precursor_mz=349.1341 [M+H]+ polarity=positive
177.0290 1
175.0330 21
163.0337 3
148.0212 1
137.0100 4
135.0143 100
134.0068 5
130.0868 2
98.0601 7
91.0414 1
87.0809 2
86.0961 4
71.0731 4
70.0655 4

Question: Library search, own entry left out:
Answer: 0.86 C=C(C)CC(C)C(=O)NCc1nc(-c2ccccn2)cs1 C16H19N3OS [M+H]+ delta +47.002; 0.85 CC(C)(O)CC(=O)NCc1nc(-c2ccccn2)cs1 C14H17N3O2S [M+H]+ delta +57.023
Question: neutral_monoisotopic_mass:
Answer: 348.1256
Question: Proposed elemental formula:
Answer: C16H20N4O3S
Question: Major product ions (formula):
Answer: 175.0330 C9H7N2S+; 98.0601 C5H8NO+; 71.0731 C4H9N+
Question: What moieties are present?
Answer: amide; methoxy; carbamate; pyridine; thiazole
Question: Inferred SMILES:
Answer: COC(=O)NC(C(=O)NCc1nc(-c2ccccn2)cs1)C(C)C
Question: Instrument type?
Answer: Bruker timsTOF Pro 2
Question: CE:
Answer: 60 eV
Question: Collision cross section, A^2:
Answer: 178.2
